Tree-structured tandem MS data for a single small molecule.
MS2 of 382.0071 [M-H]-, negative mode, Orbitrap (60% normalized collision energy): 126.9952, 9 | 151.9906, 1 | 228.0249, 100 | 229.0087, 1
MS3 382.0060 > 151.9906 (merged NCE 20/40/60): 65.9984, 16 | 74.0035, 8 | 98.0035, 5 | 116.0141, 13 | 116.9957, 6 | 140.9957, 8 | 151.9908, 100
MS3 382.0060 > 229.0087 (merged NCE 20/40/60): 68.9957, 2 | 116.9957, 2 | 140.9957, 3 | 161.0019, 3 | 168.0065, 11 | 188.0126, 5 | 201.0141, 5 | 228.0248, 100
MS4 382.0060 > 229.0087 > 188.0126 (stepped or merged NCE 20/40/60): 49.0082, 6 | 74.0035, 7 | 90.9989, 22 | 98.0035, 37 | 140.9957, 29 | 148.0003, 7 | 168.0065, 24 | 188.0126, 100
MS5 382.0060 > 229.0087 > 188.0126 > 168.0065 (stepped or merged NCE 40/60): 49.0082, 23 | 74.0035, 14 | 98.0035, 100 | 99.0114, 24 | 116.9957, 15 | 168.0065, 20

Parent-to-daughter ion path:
C15H7ClF6NO2- -(C8H4F6O)-> C7H3ClNO-
Formula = C15H8ClF6NO2
Smiles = O=C(Nc1cc(C(F)(F)F)cc(C(F)(F)F)c1)c1cc(Cl)ccc1O
